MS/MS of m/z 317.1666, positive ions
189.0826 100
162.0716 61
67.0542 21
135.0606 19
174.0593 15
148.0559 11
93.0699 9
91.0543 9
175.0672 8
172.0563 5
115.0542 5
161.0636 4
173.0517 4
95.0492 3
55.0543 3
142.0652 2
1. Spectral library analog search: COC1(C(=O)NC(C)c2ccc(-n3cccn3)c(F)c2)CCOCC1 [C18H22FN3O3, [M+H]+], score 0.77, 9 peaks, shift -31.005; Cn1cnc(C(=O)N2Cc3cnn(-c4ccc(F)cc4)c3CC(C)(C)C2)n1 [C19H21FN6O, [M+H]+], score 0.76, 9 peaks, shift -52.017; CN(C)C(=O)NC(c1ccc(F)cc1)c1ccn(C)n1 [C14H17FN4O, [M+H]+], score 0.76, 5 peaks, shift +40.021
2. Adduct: [M+H]+
3. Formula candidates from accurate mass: C20H25ClO (-0.2 ppm), C13H24F4N2S (-1.0 ppm), C9H23F2N6O2P (+1.6 ppm), C18H21FN2O2 (+2.0 ppm), C13H22ClFN6 (+4.7 ppm); 18 CHNOPSFCl formulas within 5 ppm
4. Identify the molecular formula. C18H21FN2O2
5. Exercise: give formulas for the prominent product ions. 189.0826 C11H10FN2+; 175.0672 C10H8FN2+; 174.0593 C10H7FN2+; 172.0563 C11H7FN+; 135.0606 C9H8F+; 93.0699 C7H9+; 91.0543 C7H7+; 67.0542 C5H7+
6. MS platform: Orbitrap ID-X
7. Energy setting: 60% (normalized)
